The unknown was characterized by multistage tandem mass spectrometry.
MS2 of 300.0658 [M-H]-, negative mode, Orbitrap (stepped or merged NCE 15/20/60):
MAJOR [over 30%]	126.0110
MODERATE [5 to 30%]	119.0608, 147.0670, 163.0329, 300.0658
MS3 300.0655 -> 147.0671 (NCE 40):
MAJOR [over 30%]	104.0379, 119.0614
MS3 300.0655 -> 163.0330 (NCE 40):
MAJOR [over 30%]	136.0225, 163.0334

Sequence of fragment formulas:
C14H11ClN5O- -(C7H4ClNO)-> C7H7N4-
- Assigned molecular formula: C14H12ClN5O
- Connectivity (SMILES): Cn1nnc2cc(NC(=O)Nc3ccc(Cl)cc3)ccc21
